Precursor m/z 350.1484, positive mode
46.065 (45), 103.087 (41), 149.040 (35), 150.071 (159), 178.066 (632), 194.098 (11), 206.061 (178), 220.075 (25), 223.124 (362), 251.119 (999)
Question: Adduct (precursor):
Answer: [M+H]+
Question: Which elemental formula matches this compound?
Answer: C15H19F4N3O2
Question: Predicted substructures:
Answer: amide, secondary amine, benzene ring, trifluoromethyl, aryl fluoride
Question: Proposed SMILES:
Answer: CCNC(=O)CNC(=O)C(NCC(F)(F)F)c1ccc(F)cc1C
Question: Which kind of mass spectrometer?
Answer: Orbitrap ID-X
Question: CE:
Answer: NCE 20
